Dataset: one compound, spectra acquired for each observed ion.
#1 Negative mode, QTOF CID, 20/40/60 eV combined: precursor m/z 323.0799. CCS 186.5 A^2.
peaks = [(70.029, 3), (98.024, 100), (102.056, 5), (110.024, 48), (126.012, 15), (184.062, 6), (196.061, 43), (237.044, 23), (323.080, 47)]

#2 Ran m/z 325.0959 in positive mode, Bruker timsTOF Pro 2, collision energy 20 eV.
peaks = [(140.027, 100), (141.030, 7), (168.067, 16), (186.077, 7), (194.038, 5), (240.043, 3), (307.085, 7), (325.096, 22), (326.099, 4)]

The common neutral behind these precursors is 324.0872 from 323.0799 as [M-H]-, 324.0886 from 325.0959 as [M+H]+.
{"formula": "C15H17ClN2O4", "fragments": "from the [M+H]+ precursor, 307.085 C15H16ClN2O3+; 194.038 C10H9ClNO+; 186.077 C8H12NO4+; 168.067 C8H10NO3+; 140.027 C7H7ClN+", "smiles": "CC(CNC(=O)C1CC(=O)N(c2ccccc2Cl)C1)C(=O)O"}
